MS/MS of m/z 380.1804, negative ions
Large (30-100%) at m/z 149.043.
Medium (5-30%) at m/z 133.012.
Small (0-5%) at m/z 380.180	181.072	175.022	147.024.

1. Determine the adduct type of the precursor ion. [M-H]-
2. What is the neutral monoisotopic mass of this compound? 381.1875
3. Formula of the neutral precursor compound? C22H27N3OS
4. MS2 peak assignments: 175.022 C10H7OS-; 149.043 C9H9S-; 133.012 C8H5S-
5. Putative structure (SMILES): O=C(NCCC1CCN(c2ccncc2)CC1)C1CCSc2ccccc21
6. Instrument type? Bruker timsTOF Pro 2
7. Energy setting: 40 eV
8. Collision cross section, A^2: 193.8
